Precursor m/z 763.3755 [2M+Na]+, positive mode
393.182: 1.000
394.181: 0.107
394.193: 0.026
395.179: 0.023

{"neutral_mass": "370.1926", "formula": "C18H30N2O4S", "precursor_ion": "C36H60N4NaO8S2+", "instrument": "Bruker timsTOF Pro 2", "collision_energy": "60 eV", "ccs": "261.7"}
